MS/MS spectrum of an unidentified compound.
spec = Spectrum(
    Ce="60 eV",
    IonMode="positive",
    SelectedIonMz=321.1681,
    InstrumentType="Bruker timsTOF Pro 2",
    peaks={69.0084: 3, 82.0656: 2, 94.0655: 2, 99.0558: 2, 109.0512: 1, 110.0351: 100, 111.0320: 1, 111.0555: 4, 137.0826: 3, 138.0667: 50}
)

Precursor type [M+H]+; M(neutral) = 321.1681 - 1.0073 = 320.1608 Da.
33 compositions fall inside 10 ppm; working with C14H20N6O3 (+3.5 ppm; RDBE 8).
Product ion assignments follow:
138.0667 C6H8N3O+, loss of C8H13N3O2
137.0826 C6H9N4+, loss of C8H12N2O3
111.0555 C5H7N2O+, loss of C9H14N4O2
110.0351 C4H4N3O+, loss of C10H17N3O2
The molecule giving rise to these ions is CCn1nc(C)c(C(=O)NC2COCC2Oc2cnn(C)c2)n1 (C14H20N6O3).
Remember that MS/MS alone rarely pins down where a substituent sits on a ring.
